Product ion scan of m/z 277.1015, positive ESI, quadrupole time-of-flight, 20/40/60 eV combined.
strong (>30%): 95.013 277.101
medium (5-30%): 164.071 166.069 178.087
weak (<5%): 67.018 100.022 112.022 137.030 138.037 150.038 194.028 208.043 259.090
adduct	[M+H]+
formula	C14H16N2O2S
smiles	c1(C)csc(C2CCCCN2C(=O)c2ccoc2)n1
